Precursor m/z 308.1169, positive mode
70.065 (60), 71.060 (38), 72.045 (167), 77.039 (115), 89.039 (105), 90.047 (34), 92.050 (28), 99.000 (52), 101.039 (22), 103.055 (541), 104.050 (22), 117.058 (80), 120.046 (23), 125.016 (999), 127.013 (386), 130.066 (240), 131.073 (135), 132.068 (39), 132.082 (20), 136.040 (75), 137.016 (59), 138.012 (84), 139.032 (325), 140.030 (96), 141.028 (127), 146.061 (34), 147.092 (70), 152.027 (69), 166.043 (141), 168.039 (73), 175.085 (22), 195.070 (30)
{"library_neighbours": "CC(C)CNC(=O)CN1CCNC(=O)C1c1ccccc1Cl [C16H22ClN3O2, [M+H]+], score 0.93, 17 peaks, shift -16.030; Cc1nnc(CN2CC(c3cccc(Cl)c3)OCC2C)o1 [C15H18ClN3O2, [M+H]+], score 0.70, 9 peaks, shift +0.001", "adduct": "[M+H]+", "candidate_formulas": "C15H18ClN3O2 (+2.8 ppm), C8H20F2N3O5P (-4.0 ppm), C10H16ClF2N7 (-9.0 ppm), C7H19F2N5O4S (-9.6 ppm), C12H19ClF5N (-9.8 ppm); 41 CHNOPSFCl formulas within 10 ppm", "formula": "C15H18ClN3O2", "precursor_ion": "C15H19ClN3O2+", "fragments": "130.066 C9H8N+, 125.016 C7H6Cl+, 72.045 C3H6NO+", "diagnostic_ions": "125.016 = chlorobenzyl, 77.039 = phenyl", "smiles": "C=CCNC(=O)CN1CCNC(=O)C1c1ccccc1Cl", "instrument": "Bruker timsTOF Pro 2", "collision_energy": "60 eV", "ccs": "168.8"}
